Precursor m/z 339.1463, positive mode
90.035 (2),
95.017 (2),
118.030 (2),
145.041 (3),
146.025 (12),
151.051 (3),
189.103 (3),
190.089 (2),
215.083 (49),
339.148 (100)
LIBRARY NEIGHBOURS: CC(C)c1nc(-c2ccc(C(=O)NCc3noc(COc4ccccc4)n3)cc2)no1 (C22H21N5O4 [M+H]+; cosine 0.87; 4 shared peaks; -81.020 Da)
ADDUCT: [M+H]+
FORMULA: C18H18N4O3
FRAGMENTS: 215.083 C12H11N2O2+; 151.051 C7H7N2O2+
NAME: N-[4-(4,5-dimethyl-1,3-oxazol-2-yl)phenyl]-1-ethyl-6-oxo-1,6-dihydropyridazine-3-carboxamide
SMILES: CCn1nc(C(=O)Nc2ccc(-c3nc(C)c(C)o3)cc2)ccc1=O
INSTRUMENT: Bruker timsTOF Pro 2
COLLISION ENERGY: stepped 20/40/60 eV
